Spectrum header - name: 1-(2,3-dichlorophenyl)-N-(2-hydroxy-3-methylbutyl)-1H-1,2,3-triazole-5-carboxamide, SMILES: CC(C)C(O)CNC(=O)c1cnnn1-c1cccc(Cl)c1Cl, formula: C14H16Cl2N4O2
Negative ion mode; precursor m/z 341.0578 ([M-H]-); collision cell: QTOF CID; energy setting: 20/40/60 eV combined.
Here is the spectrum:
strong (>30%): 112.0155 341.0587 [C14H15Cl2N4O2-] 68.0258 [C2H2N3-]
medium (5-30%): 183.9724
CCS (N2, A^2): 177.2
